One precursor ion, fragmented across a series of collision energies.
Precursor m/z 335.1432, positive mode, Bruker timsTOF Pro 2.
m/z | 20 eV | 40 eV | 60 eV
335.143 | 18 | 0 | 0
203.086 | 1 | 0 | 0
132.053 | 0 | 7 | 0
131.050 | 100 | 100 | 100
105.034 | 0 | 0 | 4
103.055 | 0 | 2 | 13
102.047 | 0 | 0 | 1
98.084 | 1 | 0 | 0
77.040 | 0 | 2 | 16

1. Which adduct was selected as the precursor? [M+H]+
2. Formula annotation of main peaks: 131.050 C9H7O+; 103.055 C8H7+; 77.040 C6H5+
3. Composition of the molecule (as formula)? C17H22N2O3S
4. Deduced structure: C1CC1S(=O)(=O)N1CCCN(Cc2cc3ccccc3o2)CC1
5. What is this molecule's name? 1-[(1-benzofuran-2-yl)methyl]-4-(cyclopropanesulfonyl)-1,4-diazepane
